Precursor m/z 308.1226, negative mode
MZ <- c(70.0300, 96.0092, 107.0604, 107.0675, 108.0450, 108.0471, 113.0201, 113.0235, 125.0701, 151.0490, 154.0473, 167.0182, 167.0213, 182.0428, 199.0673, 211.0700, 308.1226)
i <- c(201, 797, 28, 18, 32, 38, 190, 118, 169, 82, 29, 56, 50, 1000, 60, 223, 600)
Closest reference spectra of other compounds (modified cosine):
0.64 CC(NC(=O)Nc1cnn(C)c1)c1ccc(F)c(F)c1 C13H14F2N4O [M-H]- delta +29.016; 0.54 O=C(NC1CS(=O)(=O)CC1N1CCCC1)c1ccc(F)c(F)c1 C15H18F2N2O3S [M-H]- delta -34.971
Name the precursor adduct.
[M-H]-
Formula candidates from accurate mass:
C14H22ClF2NO2 (-2.7 ppm), C15H17F2N3O2 (+3.2 ppm), C10H17F6N3O (+7.4 ppm), C14H25ClFNOS (-9.9 ppm); 32 CHNOPSFCl formulas within 10 ppm
Assigned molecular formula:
C15H17F2N3O2
Major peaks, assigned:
211.0700 C10H9F2N2O-; 182.0428 C9H6F2NO-; 125.0701 C6H9N2O-; 113.0201 C6H3F2-; 70.0300 C3H4NO-
Annotated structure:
CCc1cc(CNC(=O)NC(C)c2ccc(F)c(F)c2)on1
Structure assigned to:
1-[1-(3,4-difluorophenyl)ethyl]-3-[(3-ethyl-1,2-oxazol-5-yl)methyl]urea
Instrument:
Bruker timsTOF Pro 2
CE:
20 eV
Collision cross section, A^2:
172.2
